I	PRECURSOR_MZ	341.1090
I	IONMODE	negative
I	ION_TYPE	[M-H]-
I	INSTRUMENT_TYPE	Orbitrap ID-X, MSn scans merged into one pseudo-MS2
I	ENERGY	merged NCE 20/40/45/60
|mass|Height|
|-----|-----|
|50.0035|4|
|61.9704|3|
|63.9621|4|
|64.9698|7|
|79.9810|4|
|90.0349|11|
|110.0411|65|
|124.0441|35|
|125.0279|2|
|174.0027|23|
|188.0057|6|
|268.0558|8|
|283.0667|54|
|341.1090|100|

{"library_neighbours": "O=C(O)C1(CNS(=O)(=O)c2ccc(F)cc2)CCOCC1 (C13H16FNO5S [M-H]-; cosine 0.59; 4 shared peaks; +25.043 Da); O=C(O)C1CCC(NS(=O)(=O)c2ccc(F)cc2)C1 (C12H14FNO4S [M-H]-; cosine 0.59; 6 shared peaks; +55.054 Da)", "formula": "C14H19FN4O3S", "fragments": "283.0667 C11H12FN4O2S-, 174.0027 C6H5FNO2S-, 124.0441 C3H10NO2S-, 110.0411 C6H5FN-, 90.0349 C6H4N-", "smiles": "OCC(C)NS(=O)(=O)c1cc(F)ccc1NCc1ccn(C)n1"}
